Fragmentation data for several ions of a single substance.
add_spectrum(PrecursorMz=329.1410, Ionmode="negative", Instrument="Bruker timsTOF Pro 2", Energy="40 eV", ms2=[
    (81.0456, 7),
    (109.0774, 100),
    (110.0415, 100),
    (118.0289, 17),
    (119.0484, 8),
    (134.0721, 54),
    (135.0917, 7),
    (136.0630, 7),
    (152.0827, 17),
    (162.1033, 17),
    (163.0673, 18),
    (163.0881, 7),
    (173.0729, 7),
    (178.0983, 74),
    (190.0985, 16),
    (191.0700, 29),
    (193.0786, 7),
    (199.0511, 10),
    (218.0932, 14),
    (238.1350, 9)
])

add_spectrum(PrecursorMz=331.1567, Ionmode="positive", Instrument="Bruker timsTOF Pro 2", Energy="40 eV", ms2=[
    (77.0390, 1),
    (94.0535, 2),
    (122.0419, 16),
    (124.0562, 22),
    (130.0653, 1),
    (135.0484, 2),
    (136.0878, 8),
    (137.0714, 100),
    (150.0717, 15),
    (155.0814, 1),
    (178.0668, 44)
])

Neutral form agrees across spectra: 330.1483 from 329.1410 as [M-H]-; 330.1494 from 331.1567 as [M+H]+.
Formula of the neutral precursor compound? C17H19FN4O2. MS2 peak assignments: from the [M+H]+ precursor, 178.0668 C10H9FNO+; 150.0717 C9H9FN+; 137.0714 C7H9N2O+; 124.0562 C7H7FN+; 122.0419 C7H5FN+. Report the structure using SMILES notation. CC(C)c1cc(C(=O)NC2CCN(c3ccccc3F)C2=O)n[nH]1.
